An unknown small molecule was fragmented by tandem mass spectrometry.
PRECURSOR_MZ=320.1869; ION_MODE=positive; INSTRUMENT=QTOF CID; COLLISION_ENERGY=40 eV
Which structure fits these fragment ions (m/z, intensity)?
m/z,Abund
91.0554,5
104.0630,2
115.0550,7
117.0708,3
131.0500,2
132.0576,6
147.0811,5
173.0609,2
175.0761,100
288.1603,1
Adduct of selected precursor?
[M+H]+
From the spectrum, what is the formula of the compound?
C18H25NO4
What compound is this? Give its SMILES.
COCC1CC(OC)CN1C(=O)c1ccc(OC)c(C2CC2)c1
Name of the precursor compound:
(2S,4S)-1-(3-cyclopropyl-4-methoxybenzoyl)-4-methoxy-2-(methoxymethyl)pyrrolidine
